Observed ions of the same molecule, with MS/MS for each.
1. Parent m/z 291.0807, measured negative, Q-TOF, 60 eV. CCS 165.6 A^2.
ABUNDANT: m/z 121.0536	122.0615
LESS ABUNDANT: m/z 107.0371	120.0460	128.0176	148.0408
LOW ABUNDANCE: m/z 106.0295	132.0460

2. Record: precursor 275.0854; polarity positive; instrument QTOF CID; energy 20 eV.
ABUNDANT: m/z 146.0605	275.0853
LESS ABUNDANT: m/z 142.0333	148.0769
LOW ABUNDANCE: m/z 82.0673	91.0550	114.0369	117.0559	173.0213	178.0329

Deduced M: 292.0880 from 291.0807 as [M-H]-; 292.0887 from 275.0854 as [M+H-H2O]+.
1. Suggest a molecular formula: C14H16N2O3S
2. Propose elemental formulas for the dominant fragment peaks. from the [M+H-H2O]+ precursor, 148.0769 C9H10NO+, 146.0605 C9H8NO+, 142.0333 C6H8NOS+
3. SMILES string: Cc1cccc(O)c1NC(=O)Cn1c(C)c(C)sc1=O
